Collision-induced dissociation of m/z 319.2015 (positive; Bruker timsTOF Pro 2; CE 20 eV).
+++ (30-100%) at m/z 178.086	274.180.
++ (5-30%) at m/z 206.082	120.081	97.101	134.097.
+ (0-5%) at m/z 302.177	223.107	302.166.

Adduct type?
[M+H]+
Provide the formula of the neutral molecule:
C18H26N2O3
Candidate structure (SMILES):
C1CCC(OCC(=O)NC(Cc2ccccc2)C(N)=O)CC1C
